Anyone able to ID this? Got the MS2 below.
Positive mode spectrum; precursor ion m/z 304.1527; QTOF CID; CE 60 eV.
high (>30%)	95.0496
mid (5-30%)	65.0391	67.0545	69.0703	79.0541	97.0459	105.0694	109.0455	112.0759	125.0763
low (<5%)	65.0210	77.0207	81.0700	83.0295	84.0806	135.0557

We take [M+H-CH3OH]+, so the intact neutral weighs 304.1527 + 31.0189 = 335.1716 Da.
Elemental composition C16H24F3NO3 (+2.4 ppm, RDBE 4), picked from 31 formulas within 10 ppm.
Given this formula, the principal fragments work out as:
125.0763 C8H10F+, loss of C7H11F2NO2
112.0759 C6H10NO+, loss of C9H11F3O
105.0694 C8H9+, loss of C7H12F3NO2
95.0496 C6H7O+, loss of C9H14F3NO
79.0541 C6H7+, loss of C9H14F3NO2
77.0207 C3H3F2+, loss of C12H18FNO2
69.0703 C5H9+, loss of C10H12F3NO2
67.0545 C5H7+, loss of C10H14F3NO2
65.0391 C5H5+, loss of C10H16F3NO2
Our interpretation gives methyl 2-{2-[4-(trifluoromethyl)cyclohexyl]acetamido}cyclopentane-1-carboxylate (C16H24F3NO3): COC(=O)C1CCCC1NC(=O)CC1CCC(C(F)(F)F)CC1
